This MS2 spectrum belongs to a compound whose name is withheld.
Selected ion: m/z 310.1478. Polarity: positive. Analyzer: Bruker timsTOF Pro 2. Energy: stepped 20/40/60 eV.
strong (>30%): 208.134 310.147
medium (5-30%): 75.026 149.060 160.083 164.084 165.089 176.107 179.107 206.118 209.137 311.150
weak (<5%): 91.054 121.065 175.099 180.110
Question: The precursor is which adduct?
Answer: [M+H]+
Question: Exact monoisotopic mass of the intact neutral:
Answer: 309.1399
Question: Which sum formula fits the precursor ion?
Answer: C16H24NO3S+
Question: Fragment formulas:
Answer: 208.134 C12H18NO2+, 179.107 C11H15O2+, 75.026 C3H7S+
Question: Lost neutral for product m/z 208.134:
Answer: C4H6OS
Question: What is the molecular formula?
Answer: C16H23NO3S
Question: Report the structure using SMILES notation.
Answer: COc1cc2c(cc1OC)CCN(C(=O)C(C)SC)CC2
Question: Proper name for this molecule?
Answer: 1-(7,8-dimethoxy-2,3,4,5-tetrahydro-1H-3-benzazepin-3-yl)-2-(methylsulfanyl)propan-1-one
